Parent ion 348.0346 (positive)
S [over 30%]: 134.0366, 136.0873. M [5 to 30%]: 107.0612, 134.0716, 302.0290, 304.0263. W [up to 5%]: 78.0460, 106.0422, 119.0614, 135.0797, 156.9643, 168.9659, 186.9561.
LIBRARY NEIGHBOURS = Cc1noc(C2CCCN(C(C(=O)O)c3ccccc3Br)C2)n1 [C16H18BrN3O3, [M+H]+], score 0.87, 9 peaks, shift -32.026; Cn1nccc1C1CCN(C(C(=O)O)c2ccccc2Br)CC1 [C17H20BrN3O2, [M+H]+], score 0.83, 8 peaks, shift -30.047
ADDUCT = [M+H]+
FORMULA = C15H14BrN3O2
SMILES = C1c2nccnc2CCN1C(C(=O)O)c1cccc(Br)c1
INSTRUMENT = Bruker timsTOF Pro 2
COLLISION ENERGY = 40 eV
CCS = 171.5
